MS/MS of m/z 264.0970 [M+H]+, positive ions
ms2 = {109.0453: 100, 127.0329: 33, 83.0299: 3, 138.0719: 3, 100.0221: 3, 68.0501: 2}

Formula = C13H14FN3S
Fragments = 138.0719 C8H9FN+; 127.0329 C5H7N2S+; 109.0453 C7H6F+
Diagnostic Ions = 109.0453 = fluorobenzyl
Groups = secondary amine, benzene ring, aryl fluoride
Smiles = Fc1ccccc1CNCc1nnc(C2CC2)s1
Instrument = Bruker timsTOF Pro 2
Collision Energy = 40 eV
Ccs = 159.5
